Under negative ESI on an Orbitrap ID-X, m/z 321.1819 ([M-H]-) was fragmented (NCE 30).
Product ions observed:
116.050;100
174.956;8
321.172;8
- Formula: C17H26N2O4
- Assigned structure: COCC(O)CN(CCO)CC(O)Cn1ccc2ccccc21
- Assigned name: 1-[(2-HYDROXY-3-METHOXYPROPYL)(2-HYDROXYETHYL)AMINO]-3-(1H-INDOL-1-YL)PROPAN-2-OL
